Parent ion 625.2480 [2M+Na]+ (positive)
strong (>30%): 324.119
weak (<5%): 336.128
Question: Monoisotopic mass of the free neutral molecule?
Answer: 301.1290
Question: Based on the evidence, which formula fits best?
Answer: C15H18F3NO2
Question: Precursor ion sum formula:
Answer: C30H36F6N2NaO4+
Question: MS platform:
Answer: Bruker timsTOF Pro 2
Question: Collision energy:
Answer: 20 eV
Question: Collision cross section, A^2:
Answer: 237.8
